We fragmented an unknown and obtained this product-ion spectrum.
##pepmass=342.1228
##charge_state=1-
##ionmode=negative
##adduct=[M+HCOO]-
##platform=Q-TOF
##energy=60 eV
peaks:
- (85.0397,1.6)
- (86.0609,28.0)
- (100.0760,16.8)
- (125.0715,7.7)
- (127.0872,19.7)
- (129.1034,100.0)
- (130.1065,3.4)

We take [M+HCOO]-, so the intact neutral weighs 342.1228 - 44.9982 = 297.1246 Da.
Tolerance 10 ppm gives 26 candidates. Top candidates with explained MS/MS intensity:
C14H20ClN3O2 +0.6 ppm, 98%
C9H21Cl2N7 +3.5 ppm, 98%
C10H13F2N9 -5.4 ppm, 98%
C12H16F5N3 -6.2 ppm, 98%
C20H15N3 -6.7 ppm, 98%
Tie-break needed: C14H20ClN3O2 = C20H15N3 on fragment coverage. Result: C14H20ClN3O2 (+0.6 ppm, RDBE 6).
Peak-by-peak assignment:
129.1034 C6H13N2O-, loss of C9H8ClNO3
127.0872 C6H11N2O-, loss of C9H10ClNO3
125.0715 C6H9N2O-, loss of C9H12ClNO3
100.0760 C5H10NO-, loss of C10H11ClN2O3
86.0609 C4H8NO-, loss of C11H13ClN2O3
Fragment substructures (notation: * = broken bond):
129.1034 *NCCNC(=O)C(C)C
127.0872 *NCCNC(=O)C(C)C
100.0760 *CNC(=O)C(C)C
86.0609 *NC(=O)C(C)C
Structure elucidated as CC(C)C(=O)NCCNC(=O)NCc1ccccc1Cl; its formula is C14H20ClN3O2.
